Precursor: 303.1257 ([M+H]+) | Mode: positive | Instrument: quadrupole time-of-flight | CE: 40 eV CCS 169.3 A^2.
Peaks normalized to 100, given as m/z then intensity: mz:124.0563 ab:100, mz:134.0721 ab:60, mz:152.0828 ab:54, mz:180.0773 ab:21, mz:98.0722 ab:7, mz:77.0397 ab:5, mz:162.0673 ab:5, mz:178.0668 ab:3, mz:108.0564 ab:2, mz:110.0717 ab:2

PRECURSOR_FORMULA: C15H16FN4O2+. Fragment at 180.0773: C8H10N3O2+. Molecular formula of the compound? C15H15FN4O2. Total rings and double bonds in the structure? 10. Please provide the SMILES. Cn1ccc(NC(=O)C2CC(=O)N(c3ccccc3F)C2)n1. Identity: 1-(2-fluorophenyl)-N-(1-methyl-1H-pyrazol-3-yl)-5-oxopyrrolidine-3-carboxamide.
